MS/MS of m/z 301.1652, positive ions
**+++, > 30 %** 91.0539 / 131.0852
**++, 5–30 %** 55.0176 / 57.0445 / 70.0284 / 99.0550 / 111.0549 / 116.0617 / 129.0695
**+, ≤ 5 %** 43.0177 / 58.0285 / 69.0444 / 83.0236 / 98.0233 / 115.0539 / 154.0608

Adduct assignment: [M+H]+. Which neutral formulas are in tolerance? C13H24ClF3N2 (-0.3 ppm), C12H25FO7 (-1.7 ppm), C16H20N4O2 (-2.3 ppm), C9H25FN6S2 (+4.4 ppm), C9H20N10S (-4.6 ppm); 14 CHNOPSFCl formulas within 5 ppm. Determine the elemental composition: C16H20N4O2. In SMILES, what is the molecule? C1Cc2ccccc2C(NC(=O)NCCc2nc(C)no2)C1. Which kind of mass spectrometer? Orbitrap ID-X. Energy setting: 60% (normalized).
